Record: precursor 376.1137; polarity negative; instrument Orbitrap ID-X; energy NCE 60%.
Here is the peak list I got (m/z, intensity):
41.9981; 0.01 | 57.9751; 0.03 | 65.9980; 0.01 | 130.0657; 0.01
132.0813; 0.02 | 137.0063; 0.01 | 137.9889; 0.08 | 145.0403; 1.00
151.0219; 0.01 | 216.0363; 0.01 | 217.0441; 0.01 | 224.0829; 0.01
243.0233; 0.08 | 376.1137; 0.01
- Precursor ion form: [M-H]-
- Neutral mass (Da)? 377.1198
- State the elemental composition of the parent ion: C21H18N3O2S-
- What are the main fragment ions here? 243.0233 C12H7N2O2S-, 137.9889 C5H2N2OS-
- Which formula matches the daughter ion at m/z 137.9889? C5H2N2OS-
- What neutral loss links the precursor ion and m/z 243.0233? C9H11N
- Formula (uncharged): C21H19N3O2S
- Anyone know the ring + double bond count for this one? 14
- Notes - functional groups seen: amide, benzene ring, thiazole
- Please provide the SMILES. s1cc(CC(=O)N2CCCc3ccccc32)nc1NC(=O)c1ccccc1
